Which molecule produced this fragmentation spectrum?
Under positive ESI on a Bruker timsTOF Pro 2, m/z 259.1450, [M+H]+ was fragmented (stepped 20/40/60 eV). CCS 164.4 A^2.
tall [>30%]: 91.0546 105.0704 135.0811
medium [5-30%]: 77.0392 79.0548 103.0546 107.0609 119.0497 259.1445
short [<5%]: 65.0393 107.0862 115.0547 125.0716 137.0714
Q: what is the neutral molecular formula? C15H18N2O2. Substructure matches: alcohol; methoxy; aniline nitrogen; benzene ring; pyridine. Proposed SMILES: COCc1ccc(CNc2ccc(CO)cn2)cc1.
